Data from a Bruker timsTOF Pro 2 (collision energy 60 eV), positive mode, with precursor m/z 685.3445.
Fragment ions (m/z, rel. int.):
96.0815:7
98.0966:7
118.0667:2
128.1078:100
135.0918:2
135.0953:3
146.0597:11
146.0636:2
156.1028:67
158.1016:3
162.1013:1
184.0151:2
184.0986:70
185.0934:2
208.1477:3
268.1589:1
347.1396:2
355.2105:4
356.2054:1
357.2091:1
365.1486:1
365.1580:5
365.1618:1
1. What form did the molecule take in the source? [2M+H]+
2. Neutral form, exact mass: 342.1692
3. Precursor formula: C36H45N8O6+
4. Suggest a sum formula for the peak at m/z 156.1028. C8H14NO2+
5. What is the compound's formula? C18H22N4O3
6. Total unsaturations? 10
7. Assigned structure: COC1CCCCN(CC(=O)Nc2c[nH]nc2-c2ccccc2)C1=O
